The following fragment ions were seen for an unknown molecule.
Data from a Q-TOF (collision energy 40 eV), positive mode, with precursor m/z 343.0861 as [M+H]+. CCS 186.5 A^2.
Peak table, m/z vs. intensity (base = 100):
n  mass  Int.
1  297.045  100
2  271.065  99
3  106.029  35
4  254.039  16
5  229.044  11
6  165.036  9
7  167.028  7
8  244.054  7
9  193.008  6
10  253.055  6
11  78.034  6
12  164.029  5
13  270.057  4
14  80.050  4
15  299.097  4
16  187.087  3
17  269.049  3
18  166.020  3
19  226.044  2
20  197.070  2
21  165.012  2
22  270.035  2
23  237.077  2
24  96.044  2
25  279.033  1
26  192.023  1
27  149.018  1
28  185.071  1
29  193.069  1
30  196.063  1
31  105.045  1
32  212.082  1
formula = C16H14N4O3S
smiles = CCOC(=O)Nc1nc2ccc(NC(=O)c3cccnc3)cc2s1
